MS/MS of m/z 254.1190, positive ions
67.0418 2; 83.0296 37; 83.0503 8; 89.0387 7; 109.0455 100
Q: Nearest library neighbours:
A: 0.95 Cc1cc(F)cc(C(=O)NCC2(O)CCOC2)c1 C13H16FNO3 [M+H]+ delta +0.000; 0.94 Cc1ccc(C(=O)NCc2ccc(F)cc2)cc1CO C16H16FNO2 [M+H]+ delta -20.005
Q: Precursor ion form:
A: [M+H]+
Q: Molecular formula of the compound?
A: C13H16FNO3
Q: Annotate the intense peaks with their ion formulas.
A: 109.0455 C7H6F+, 89.0387 C7H5+, 83.0503 C5H7O+
Q: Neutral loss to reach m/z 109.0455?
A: C6H11NO3
Q: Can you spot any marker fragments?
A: 109.0455 = fluorobenzyl
Q: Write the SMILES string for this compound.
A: O=C(Cc1ccccc1F)NCC1(O)CCOC1
Q: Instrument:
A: Bruker timsTOF Pro 2
Q: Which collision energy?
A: 60 eV
Q: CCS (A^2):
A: 153.9
